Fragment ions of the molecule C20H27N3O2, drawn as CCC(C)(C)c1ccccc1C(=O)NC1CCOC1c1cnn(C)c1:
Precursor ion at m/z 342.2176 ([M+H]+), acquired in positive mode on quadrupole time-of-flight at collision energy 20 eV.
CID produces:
175.1124:999 342.2183:282 157.1019:126 260.1651:121 150.1032:36
CCS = 191.5
